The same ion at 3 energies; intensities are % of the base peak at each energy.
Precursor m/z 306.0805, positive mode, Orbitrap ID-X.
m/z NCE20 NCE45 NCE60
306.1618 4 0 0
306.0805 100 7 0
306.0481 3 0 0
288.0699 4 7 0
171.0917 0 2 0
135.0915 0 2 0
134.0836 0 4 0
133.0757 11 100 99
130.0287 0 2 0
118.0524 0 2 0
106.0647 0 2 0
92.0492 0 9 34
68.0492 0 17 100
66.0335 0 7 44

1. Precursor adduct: [M+H]+
2. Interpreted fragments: 133.0757 C8H9N2+, 92.0492 C6H6N+
3. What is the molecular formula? C15H13ClFN3O
4. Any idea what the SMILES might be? Cc1cc(C(=O)Nc2ccc(F)cc2Cl)nc(C2CC2)n1
5. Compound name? N-(2-chloro-4-fluorophenyl)-2-cyclopropyl-6-methylpyrimidine-4-carboxamide
